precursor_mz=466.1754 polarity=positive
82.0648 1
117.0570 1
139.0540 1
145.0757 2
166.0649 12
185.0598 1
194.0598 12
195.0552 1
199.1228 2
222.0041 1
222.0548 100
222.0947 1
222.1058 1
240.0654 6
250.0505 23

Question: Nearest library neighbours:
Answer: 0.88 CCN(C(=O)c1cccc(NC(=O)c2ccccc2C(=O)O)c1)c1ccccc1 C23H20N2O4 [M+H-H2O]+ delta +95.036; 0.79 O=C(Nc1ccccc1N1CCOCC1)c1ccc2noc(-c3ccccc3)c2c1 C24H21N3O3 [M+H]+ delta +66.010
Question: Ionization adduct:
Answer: [M+H]+
Question: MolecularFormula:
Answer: C28H23N3O4
Question: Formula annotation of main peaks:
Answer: 250.0505 C15H8NO3+, 222.0548 C14H8NO2+, 194.0598 C13H8NO+
Question: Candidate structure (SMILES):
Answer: O=C1Nc2ccccc2C1C1CCN(C(=O)c2cccc(N3C(=O)c4ccccc4C3=O)c2)CC1
Question: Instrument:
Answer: Orbitrap ID-X
Question: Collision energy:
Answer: NCE 60%
